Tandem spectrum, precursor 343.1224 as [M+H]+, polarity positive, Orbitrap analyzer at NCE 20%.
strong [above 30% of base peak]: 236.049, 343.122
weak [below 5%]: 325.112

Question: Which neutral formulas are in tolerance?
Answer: C17H18N4O2S (+0.2 ppm), C25H14N2 (-1.7 ppm), C13H21ClF2N2O4 (-2.0 ppm); 36 CHNOPSFCl formulas within 5 ppm
Question: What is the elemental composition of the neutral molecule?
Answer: C17H18N4O2S
Question: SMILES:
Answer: CCn1c(SCC(=O)Nc2ccccc2C)nnc1-c1ccco1
Question: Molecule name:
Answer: 2-{[4-ethyl-5-(2-furyl)-4H-1,2,4-triazol-3-yl]sulfanyl}-N-(2-methylphenyl)acetamide
